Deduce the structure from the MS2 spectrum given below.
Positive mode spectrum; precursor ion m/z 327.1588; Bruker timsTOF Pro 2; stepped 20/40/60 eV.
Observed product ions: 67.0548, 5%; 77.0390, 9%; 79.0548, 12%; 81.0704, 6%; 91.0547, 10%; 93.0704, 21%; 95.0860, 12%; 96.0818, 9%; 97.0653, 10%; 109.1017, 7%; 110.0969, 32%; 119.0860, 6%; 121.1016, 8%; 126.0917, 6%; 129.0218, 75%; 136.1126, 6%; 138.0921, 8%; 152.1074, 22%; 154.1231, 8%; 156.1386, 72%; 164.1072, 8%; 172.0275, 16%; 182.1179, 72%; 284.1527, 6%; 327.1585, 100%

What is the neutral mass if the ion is [M+H]+? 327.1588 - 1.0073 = 326.1515 Da.
Of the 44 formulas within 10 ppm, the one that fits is C15H23ClN4O2 (+1.7 ppm, RDBE 6).
Annotated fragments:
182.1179 C10H16NO2+, loss of C5H8ClN3
172.0275 C6H7ClN3O+, loss of C9H17NO
156.1386 C9H18NO+, loss of C6H6ClN3O
152.1074 C9H14NO+, loss of C6H10ClN3O
129.0218 C5H6ClN2+, loss of C10H18N2O2
110.0969 C7H12N+, loss of C8H12ClN3O2
95.0860 C7H11+, loss of C8H13ClN4O2
93.0704 C7H9+, loss of C8H15ClN4O2
79.0548 C6H7+, loss of C9H17ClN4O2
Bond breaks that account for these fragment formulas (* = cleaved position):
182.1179 *C(=O)N1CCCC2(CCOCC2)C1
172.0275 *C(=O)NCc1nn(C)cc1Cl
156.1386 *N1CCCC2(CCOCC2)C1
152.1074 *N1CCCC2(CCOCC2)C1
Final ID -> Cn1cc(Cl)c(CNC(=O)N2CCCC3(CCOCC3)C2)n1 | C15H23ClN4O2
